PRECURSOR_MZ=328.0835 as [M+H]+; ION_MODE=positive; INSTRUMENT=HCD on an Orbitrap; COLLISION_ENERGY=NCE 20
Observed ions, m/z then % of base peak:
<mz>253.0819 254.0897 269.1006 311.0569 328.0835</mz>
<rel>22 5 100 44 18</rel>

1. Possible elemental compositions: C11H14F4N3O2P (+0.8 ppm), C13H12F3N5S (-1.0 ppm), C9H18ClN5O4S (-1.8 ppm), C8H16F3NO9 (-4.6 ppm); 36 CHNOPSFCl formulas within 5 ppm
2. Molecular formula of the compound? C13H12F3N5S
3. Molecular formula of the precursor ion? C13H13F3N5S+
4. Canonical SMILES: Cc1cccc(-c2cc(C(F)(F)F)nc(NNC(N)=S)n2)c1
